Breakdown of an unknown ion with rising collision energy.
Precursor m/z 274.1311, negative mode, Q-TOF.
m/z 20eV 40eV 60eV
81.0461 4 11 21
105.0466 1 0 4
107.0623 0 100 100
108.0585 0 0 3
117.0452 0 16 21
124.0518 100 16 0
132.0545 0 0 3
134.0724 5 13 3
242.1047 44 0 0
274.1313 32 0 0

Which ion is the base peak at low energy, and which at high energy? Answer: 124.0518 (C5H6N3O-) and 107.0623 (C6H7N2-), respectively.
Question: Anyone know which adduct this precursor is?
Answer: [M-H]-
Question: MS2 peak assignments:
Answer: 242.1047 C12H12N5O-, 134.0724 C7H8N3-, 124.0518 C5H6N3O-, 117.0452 C7H5N2-, 107.0623 C6H7N2-, 81.0461 C4H5N2-
Question: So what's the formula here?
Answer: C13H17N5O2
Question: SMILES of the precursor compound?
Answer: C1(OC)CC(c2ncc[nH]2)N(C(=O)c2c[nH]c(C)n2)C1
